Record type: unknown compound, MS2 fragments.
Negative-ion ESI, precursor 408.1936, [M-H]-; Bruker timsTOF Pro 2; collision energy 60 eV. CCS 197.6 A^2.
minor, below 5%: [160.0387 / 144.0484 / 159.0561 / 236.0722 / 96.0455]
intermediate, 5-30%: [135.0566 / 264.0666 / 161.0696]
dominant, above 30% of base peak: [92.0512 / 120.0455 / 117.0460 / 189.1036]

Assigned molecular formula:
C23H27N3O4
Propose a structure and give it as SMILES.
c1ccc(C(=O)N2CCCC2)c(NC(=O)CC(NC(C)=O)c2ccc(OC)cc2)c1
Which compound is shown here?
3-acetamido-3-(4-methoxyphenyl)-N-[2-(pyrrolidine-1-carbonyl)phenyl]propanamide
